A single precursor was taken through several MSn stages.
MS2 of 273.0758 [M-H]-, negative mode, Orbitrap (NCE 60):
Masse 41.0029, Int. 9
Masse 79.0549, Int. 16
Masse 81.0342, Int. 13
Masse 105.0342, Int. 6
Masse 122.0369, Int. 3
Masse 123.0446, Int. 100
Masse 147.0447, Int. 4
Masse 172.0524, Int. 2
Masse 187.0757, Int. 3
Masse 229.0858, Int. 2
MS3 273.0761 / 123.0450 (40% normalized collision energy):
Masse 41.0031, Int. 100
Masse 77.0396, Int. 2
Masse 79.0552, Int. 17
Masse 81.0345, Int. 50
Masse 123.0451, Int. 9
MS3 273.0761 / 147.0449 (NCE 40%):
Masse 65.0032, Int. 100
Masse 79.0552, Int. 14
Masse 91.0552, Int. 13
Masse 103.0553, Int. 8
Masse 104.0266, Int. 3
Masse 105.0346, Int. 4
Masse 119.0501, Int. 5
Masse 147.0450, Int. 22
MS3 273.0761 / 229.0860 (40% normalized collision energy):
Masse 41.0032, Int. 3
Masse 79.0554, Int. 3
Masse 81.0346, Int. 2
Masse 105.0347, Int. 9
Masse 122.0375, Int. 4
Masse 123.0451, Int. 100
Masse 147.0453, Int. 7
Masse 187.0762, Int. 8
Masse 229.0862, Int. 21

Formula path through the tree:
C15H13O5-, minus C8H6O3 gives C7H7O2-
C15H13O5-, minus CO2 gives C14H13O3-
Question: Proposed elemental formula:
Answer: C15H14O5
Question: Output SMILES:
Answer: Cc1cc(O)cc(Oc2cc(C)c(C(=O)O)c(O)c2)c1
Question: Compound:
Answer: 10-deoxygerfelin
